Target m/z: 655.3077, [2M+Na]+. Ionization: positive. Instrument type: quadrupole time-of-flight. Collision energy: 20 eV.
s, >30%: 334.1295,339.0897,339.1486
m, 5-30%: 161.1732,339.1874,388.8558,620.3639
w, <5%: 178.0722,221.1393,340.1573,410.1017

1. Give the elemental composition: C18H21FN2O2
